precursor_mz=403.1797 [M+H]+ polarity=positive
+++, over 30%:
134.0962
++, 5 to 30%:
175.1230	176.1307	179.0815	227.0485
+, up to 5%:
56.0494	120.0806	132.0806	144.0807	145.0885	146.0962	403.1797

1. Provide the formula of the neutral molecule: C20H26N4O3S
2. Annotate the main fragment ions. 176.1307 C11H16N2+, 175.1230 C11H15N2+, 134.0962 C9H12N+
3. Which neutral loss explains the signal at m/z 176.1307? C9H11N2O3S
4. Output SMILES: C1CN(c2ccccc2C)CCN1S(=O)(=O)c1cc2n(c1)CCCN(C)C2=O
5. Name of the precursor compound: 2-METHYL-8-{[4-(2-METHYLPHENYL)PIPERAZIN-1-YL]SULFONYL}-1H,2H,3H,4H,5H-PYRROLO[1,2-A][1,4]DIAZEPIN-1-ONE
6. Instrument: Orbitrap ID-X
7. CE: NCE 45
